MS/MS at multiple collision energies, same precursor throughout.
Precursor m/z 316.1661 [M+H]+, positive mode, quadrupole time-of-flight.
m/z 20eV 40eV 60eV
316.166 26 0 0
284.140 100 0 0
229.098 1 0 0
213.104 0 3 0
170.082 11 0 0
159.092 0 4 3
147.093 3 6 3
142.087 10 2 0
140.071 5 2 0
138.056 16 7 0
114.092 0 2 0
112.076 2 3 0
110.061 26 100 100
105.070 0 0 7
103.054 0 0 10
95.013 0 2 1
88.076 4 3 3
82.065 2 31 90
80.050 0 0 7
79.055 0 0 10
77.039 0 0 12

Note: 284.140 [C16H18N3O2+] is the top peak at low CE, replaced by 110.061 [C6H8NO+] once the energy is high.
{"formula": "C17H21N3O3", "name": "4-[3-(4-ethylphenyl)-1,2,4-oxadiazol-5-yl]-1-(2-methoxyethyl)pyrrolidin-2-one", "smiles": "c1cc(-c2noc(C3CC(=O)N(CCOC)C3)n2)ccc1CC"}
